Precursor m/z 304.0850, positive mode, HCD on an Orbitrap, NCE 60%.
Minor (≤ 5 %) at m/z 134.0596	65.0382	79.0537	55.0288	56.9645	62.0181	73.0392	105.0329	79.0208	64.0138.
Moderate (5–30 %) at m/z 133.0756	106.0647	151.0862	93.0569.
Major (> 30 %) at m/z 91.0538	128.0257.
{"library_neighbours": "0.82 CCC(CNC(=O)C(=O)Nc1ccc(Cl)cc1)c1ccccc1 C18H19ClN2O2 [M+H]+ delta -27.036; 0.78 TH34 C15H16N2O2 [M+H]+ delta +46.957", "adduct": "[M+H]+", "neutral_mass": "303.0775", "formula": "C15H14ClN3O2", "fragments": "133.0756 C8H9N2+, 128.0257 C6H7ClN+, 91.0538 C7H7+", "smiles": "Clc1cccc(NC(=O)NNC(=O)Cc2ccccc2)c1", "name": "N-(3-chlorophenyl)-2-(phenylacetyl)hydrazinecarboxamide"}
